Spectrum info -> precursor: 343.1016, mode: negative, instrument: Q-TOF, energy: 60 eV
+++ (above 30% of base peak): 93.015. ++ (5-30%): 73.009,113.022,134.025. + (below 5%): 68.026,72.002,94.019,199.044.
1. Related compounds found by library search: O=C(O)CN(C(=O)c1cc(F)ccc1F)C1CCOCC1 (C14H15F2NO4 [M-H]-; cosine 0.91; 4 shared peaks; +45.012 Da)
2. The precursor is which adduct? [M-H]-
3. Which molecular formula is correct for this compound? C17H14F2N4O2
4. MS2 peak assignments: 134.025 C7H4NO2-, 113.022 C6H3F2-
5. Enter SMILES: O=C(Nc1cccc(OCCn2cncn2)c1)c1ccc(F)cc1F
6. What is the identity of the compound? 2,4-difluoro-N-{3-[2-(1H-1,2,4-triazol-1-yl)ethoxy]phenyl}benzamide
